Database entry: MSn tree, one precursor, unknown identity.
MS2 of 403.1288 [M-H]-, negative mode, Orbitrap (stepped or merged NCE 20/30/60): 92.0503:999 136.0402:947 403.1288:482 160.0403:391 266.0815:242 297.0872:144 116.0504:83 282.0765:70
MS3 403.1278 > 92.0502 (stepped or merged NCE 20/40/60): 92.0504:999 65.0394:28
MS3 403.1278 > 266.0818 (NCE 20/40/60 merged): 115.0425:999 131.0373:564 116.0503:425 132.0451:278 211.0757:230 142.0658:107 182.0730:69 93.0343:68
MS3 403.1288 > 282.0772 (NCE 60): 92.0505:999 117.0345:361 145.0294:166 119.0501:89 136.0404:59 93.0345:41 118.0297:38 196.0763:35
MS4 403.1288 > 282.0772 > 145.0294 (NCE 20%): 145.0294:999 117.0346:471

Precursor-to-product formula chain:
C23H19N2O5- -(C17H13NO5)-> C6H6N-
C23H19N2O5- -(C7H7NO2)-> C16H12NO3-
C23H19N2O5- -(C7H7NO)-> C16H12NO4- -(C7H7NO2)-> C9H5O2-
FORMULA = C23H20N2O5
CLASS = Carboxylic acids and derivatives / Amino acids, peptides, and analogues
NAME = bentiromide
SMILES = O=C(O)c1ccc(NC(=O)C(Cc2ccc(O)cc2)NC(=O)c2ccccc2)cc1
